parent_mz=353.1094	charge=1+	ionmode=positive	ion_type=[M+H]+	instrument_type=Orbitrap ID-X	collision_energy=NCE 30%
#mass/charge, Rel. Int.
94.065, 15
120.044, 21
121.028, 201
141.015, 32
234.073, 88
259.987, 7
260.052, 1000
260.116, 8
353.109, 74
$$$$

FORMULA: C20H14F2N2O2
SMILES: O=C(Nc1ccccc1)c1ccc(NC(=O)c2cc(F)ccc2F)cc1
